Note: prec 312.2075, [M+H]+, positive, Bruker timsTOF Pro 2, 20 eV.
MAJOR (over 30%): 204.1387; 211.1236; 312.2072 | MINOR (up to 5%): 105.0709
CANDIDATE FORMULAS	C11H27ClFN7 (+0.6 ppm), C19H25N3O (+1.5 ppm), C14H25F4N3 (+5.7 ppm), C12H22FN9 (+6.4 ppm), C12H30N3O4P (+9.1 ppm); 16 CHNOPSFCl formulas within 10 ppm
FORMULA	C19H25N3O
FRAGMENTS	211.1236 C14H15N2+; 204.1387 C13H18NO+; 105.0709 C8H9+
GROUPS	alcohol, tertiary amine, benzene ring, pyridine, piperidine
SMILES	Cc1cccc(NCc2ccccc2CN2CCC(O)CC2)n1
